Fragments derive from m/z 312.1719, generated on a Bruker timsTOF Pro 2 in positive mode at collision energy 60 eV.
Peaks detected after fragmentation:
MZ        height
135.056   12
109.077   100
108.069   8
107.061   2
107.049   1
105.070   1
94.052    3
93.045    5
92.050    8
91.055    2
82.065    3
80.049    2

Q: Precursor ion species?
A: [M+H]+
Q: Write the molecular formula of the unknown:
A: C18H21N3O2
Q: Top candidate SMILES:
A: Cc1cnccc1NC(=O)NCc1ccccc1OC1CCC1
